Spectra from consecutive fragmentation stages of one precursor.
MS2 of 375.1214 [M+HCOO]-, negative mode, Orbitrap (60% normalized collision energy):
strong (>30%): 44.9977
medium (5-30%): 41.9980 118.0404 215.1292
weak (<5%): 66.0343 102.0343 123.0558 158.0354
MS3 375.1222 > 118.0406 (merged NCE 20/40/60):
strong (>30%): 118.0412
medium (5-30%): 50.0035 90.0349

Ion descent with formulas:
C16H16FN6O4- -(C10H12FN3O4)-> C6H4N3-
Molecular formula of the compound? C15H15FN6O2
Assigned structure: Cc1noc(C2CC(F)CN2C(=O)Cn2nnc3ccccc32)n1
